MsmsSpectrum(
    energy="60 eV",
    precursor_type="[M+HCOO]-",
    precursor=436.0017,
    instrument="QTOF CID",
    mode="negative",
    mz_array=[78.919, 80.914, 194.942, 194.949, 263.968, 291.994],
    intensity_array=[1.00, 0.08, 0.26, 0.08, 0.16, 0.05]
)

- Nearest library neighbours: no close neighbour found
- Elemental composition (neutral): C15H13BrF3NO3
- Precursor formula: C16H14BrF3NO5-
- Assign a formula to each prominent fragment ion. 78.919 Br-
- What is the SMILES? O=C(c1cc2cc(Br)ccc2o1)N1CCCC1C(O)C(F)(F)F
- What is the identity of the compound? 1-[1-(5-bromo-1-benzofuran-2-carbonyl)pyrrolidin-2-yl]-2,2,2-trifluoroethan-1-ol
